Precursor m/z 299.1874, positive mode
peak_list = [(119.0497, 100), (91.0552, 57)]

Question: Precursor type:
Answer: [M+H]+
Question: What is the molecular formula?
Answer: C17H22N4O
Question: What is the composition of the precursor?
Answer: C17H23N4O+
Question: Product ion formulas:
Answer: 119.0497 C8H7O+, 91.0552 C7H7+
Question: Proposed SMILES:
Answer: CCn1cnnc1C1CCN(C(=O)c2ccccc2C)CC1
Question: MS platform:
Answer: Bruker timsTOF Pro 2
Question: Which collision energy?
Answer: 40 eV
Question: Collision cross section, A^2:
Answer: 169.7
